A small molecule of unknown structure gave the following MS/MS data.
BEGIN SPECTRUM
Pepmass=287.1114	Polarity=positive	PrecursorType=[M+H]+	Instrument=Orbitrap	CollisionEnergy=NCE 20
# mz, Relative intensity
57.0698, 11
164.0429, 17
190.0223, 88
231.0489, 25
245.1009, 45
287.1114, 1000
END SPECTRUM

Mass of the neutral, [M+H]+ basis: 287.1114 - 1.0073 = 286.1041 Da
Elemental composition C12H13F3N4O (-0.1 ppm, RDBE 7), picked from 18 formulas within 5 ppm.
Assigned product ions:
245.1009 C10H12F3N4+, loss of C2H2O
190.0223 C6H3F3N3O+, loss of C6H11N
What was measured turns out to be CCC(C)C1=NN(c2ccc(C(F)(F)F)nn2)C(=O)C1, i.e. C12H13F3N4O.
